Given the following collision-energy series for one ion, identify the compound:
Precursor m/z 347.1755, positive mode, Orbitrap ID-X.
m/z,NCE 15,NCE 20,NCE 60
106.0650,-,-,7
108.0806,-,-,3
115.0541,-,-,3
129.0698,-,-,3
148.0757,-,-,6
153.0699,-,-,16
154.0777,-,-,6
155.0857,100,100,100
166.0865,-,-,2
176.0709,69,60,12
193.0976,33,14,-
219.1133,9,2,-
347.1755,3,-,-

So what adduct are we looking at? [M+H]+. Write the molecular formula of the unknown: C22H22N2O2. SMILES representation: c1ccc2ccccc2c1C(C)NC(=O)c1cc(NC(C)=O)ccc1C. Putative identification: PLpro inhibitor.
